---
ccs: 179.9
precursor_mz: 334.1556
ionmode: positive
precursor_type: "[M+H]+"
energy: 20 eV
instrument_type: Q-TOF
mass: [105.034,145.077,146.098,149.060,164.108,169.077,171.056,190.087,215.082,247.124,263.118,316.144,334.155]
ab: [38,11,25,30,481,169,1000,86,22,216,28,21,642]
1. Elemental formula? C20H19N3O2
2. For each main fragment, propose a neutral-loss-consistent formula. 190.087 C11H12NO2+; 171.056 C10H7N2O+; 164.108 C10H14NO+
3. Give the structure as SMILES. O=C(c1c[nH]nc1-c1ccccc1)N1CCOC(c2ccccc2)C1
